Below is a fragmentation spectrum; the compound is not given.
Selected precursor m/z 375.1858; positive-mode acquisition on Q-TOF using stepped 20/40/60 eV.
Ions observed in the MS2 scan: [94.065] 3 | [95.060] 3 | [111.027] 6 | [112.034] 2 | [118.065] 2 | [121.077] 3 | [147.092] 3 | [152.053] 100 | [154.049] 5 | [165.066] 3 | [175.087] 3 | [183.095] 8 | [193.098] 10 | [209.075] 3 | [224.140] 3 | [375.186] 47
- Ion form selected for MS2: [M+H]+
- Provide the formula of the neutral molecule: C19H26N4O2S
- Which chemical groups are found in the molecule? amide, pyrazole, thiazole
- Assigned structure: CN(Cc1nc2c(s1)CCCC2)C(=O)C1CCCOC1c1ccnn1C
